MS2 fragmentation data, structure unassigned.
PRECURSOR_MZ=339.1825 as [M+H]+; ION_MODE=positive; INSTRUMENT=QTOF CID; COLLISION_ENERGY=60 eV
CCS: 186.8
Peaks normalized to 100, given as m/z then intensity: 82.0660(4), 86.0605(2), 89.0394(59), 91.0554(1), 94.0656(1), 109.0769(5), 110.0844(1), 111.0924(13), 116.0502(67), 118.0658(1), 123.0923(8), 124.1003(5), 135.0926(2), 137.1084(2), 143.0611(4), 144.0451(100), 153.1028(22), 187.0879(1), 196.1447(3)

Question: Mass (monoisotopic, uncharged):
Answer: 338.1743
Question: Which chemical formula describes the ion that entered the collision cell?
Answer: C19H23N4O2+
Question: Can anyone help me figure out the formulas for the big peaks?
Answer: 153.1028 C8H13N2O+; 144.0451 C9H6NO+; 123.0923 C7H11N2+; 116.0502 C8H6N+; 111.0924 C6H11N2+
Question: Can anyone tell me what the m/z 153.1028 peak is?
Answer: C8H13N2O+
Question: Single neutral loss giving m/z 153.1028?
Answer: C11H10N2O
Question: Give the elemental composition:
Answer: C19H22N4O2
Question: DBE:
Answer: 11
Question: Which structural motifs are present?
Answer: amide, benzene ring, indole, morpholine, pyrazole
Question: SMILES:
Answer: c1ccc2[nH]c(C(=O)N3CCOCC3c3c(C)nn(C)c3C)cc2c1
Question: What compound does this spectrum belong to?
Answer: 2-[3-(1,3,5-trimethyl-1H-pyrazol-4-yl)morpholine-4-carbonyl]-1H-indole
